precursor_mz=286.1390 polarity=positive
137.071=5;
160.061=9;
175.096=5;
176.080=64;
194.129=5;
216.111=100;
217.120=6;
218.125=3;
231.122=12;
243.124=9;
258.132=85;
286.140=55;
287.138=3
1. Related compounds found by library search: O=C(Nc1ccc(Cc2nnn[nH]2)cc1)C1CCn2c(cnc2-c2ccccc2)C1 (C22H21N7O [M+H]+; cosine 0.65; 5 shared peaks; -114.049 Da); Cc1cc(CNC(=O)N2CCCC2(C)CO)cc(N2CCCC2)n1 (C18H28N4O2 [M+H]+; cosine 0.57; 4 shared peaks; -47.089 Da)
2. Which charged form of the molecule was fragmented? [M+Na]+
3. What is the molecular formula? C11H17N7O
4. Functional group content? amide, pyrazole
5. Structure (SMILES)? n1c(C(=O)NC(C)(C)c2nnn[nH]2)ccn1C(C)C
6. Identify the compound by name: 1-(propan-2-yl)-N-[2-(1H-1,2,3,4-tetrazol-5-yl)propan-2-yl]-1H-pyrazole-3-carboxamide
7. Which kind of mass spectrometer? Bruker timsTOF Pro 2
8. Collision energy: 20 eV
9. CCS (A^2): 175.1
